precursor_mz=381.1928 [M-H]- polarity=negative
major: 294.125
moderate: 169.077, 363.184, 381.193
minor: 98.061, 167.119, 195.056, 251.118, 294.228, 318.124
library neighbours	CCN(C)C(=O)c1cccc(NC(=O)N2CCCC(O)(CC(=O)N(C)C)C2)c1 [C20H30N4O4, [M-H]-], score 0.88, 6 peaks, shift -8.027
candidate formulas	C21H34O2S2 (+0.1 ppm), C21H26N4O3 (-1.1 ppm), C16H26F4N4O2 (+2.3 ppm), C11H27ClF4N8 (+4.6 ppm), C15H31ClN4O5 (+4.7 ppm); 61 CHNOPSFCl formulas within 10 ppm
formula	C21H26N4O3
neutral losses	H2O (water) to 363.184
smiles	CN(C)C(=O)CC1(O)CCCN(C(=O)Nc2ccnc(-c3ccccc3)c2)C1
instrument	Bruker timsTOF Pro 2
collision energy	stepped 20/40/60 eV
ccs	194.7
